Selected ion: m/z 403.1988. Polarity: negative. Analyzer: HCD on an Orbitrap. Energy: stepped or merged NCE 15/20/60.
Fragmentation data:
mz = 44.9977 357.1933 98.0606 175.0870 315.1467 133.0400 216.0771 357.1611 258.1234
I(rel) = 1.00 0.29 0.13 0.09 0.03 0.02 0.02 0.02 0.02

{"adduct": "[M+HCOO]-", "neutral_mass": "358.2005", "formula": "C19H26N4O3", "rdbe": "9", "smiles": "CC(CNC(=O)c1ccc2c(c1)NC(=O)CCN2C)N1CCCCC1=O"}
